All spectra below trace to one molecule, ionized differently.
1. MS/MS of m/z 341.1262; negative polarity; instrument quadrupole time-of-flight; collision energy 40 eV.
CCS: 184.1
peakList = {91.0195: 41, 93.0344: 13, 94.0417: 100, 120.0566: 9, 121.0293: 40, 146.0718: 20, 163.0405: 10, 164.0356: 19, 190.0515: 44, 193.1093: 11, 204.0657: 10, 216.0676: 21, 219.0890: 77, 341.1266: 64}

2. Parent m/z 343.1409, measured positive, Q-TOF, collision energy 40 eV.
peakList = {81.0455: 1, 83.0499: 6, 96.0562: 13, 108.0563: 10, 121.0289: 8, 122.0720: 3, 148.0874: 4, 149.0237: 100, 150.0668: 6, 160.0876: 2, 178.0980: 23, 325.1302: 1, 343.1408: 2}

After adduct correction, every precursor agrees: 342.1335 from 341.1262 as [M-H]-; 342.1336 from 343.1409 as [M+H]+.
MolecularFormula: C17H18N4O4
Main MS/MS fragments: from the [M+H]+ precursor, 178.0980 C9H12N3O+; 149.0237 C8H5O3+; 121.0289 C7H5O2+; 108.0563 C5H6N3+; 96.0562 C4H6N3+
Can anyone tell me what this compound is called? N-[(3S,4S)-3-[(pyrimidin-4-yl)amino]oxan-4-yl]-1,3-dioxaindane-5-carboxamide
Tentative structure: O=C(NC1CCOCC1Nc1ccncn1)c1ccc2c(c1)OCO2
